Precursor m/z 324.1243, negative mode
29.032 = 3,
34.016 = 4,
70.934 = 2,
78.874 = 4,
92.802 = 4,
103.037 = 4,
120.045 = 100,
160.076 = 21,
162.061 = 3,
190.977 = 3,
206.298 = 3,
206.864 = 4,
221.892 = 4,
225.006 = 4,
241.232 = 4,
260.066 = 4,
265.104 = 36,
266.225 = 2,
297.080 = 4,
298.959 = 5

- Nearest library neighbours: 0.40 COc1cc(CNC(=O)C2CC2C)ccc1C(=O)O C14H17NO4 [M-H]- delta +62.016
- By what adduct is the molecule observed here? [M-H]-
- Determine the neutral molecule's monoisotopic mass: 325.1314
- Candidate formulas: C19H19NO4 (+0.5 ppm), C20H20FNS (+4.7 ppm), C12H21F6NS (+5.2 ppm), C8H20F4N5O2P (+7.7 ppm), C16H23NO4S (-9.9 ppm); 46 CHNOPSFCl formulas within 10 ppm
- Proposed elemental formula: C19H19NO4
- Top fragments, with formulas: 160.076 C10H10NO-, 120.045 C7H6NO-
- Degree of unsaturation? 11
- Structure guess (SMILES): COc1ccccc1C1(CNC(=O)c2ccc(C(=O)O)cc2)CC1
- MS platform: Bruker timsTOF Pro 2
- Which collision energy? 40 eV
- CCS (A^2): 206.6
